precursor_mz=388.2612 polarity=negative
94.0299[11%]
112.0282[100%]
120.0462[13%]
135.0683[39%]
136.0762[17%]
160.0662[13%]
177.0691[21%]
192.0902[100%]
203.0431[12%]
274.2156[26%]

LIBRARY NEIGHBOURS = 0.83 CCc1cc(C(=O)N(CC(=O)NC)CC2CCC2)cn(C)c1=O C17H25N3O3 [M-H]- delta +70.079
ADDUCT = [M-H]-
FORMULA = C22H35N3O3
FRAGMENTS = 192.0902 C10H12N2O2-; 136.0762 C8H10NO-; 135.0683 C8H9NO-; 120.0462 C7H6NO-; 112.0282 C4H4N2O2-; 94.0299 C5H4NO-
SMILES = O=c1c(CC)cc(C(=O)N(CC(=O)NC)CC2CCC(C(C)C)CC2)cn1C
INSTRUMENT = Bruker timsTOF Pro 2
COLLISION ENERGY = 60 eV
CCS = 207.4
